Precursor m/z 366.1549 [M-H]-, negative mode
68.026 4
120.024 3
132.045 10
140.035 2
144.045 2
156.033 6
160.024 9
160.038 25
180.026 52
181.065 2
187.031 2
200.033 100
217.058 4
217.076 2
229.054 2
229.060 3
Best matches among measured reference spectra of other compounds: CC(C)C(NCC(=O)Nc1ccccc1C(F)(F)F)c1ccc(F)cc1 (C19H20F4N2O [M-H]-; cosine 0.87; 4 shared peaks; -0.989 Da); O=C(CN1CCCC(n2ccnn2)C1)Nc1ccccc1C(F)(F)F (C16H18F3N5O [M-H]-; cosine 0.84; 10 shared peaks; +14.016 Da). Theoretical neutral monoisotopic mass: 367.1620. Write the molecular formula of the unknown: C17H20F3N5O. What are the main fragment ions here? 200.033 C9H5F3NO-, 180.026 C9H4F2NO-, 160.038 C7H5F3N-, 132.045 C8H6NO-, 68.026 C2H2N3-. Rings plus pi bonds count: 9. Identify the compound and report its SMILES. N(C(=O)CN1CCC(Cn2ccnn2)CC1)c1ccccc1C(F)(F)F. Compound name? 2-{4-[(1H-1,2,3-triazol-1-yl)methyl]piperidin-1-yl}-N-[2-(trifluoromethyl)phenyl]acetamide. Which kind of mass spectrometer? Bruker timsTOF Pro 2. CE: 60 eV. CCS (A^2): 181.7.
